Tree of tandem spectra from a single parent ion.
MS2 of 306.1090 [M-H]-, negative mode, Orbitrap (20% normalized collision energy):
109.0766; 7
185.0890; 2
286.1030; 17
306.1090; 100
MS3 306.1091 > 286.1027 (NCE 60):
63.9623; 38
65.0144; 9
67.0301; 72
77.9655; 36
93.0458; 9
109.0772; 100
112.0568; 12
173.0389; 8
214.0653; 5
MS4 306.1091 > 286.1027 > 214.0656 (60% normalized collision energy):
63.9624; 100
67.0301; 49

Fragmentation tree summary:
C12H18F2N3O2S- -(FH)-> C12H17FN3O2S- -(C4H5F)-> C8H12N3O2S-
Formula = C12H19F2N3O2S
Smiles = CC(C)n1cc(S(=O)(=O)NC2CCC(F)(F)CC2)cn1
